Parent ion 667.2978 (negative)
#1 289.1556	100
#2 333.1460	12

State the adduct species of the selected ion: [2M-H]-. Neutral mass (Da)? 334.1529. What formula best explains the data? C17H22N2O5. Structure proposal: CC(C)(C(=O)O)C(=O)NCc1cccc(NC(=O)C2CCCO2)c1. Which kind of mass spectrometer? Bruker timsTOF Pro 2. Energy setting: 40 eV. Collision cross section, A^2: 242.4.
